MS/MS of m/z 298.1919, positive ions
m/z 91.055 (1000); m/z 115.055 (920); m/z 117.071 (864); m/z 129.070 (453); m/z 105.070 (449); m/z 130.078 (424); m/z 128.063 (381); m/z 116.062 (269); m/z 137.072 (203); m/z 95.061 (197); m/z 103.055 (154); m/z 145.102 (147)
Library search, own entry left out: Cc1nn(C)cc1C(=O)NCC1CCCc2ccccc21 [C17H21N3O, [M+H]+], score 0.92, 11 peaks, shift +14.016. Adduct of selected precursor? [M+H]+. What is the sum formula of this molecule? C18H23N3O. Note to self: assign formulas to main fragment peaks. 137.072 C7H9N2O+; 130.078 C10H10+; 129.070 C10H9+; 128.063 C10H8+; 117.071 C9H9+; 115.055 C9H7+; 105.070 C8H9+; 91.055 C7H7+. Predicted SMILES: CC(C)c1[nH]ncc1C(=O)NCC1CCCc2ccccc21. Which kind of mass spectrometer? Bruker timsTOF Pro 2. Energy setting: 60 eV. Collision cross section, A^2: 178.0.
